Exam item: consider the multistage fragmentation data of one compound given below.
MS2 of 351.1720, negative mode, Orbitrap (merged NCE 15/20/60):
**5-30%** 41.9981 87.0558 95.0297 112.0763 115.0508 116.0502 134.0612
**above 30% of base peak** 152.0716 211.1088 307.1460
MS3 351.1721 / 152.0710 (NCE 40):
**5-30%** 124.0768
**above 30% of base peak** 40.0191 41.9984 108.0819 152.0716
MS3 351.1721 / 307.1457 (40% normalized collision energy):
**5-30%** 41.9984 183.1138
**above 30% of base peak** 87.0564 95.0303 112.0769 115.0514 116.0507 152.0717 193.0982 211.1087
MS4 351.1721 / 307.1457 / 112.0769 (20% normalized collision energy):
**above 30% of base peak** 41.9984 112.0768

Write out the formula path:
C18H24FN2O4-, minus C10H14FNO2 gives C8H10NO2-
C18H24FN2O4-, minus C2H4O gives C16H20FN2O3-, minus C10H10FNO2 gives C6H10NO-
Ion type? [M-H]-
Proposed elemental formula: C18H25FN2O4
What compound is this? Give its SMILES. c1(F)ccccc1C(O)CNC(=O)C(NC(=O)C1CCCC1)C(C)O
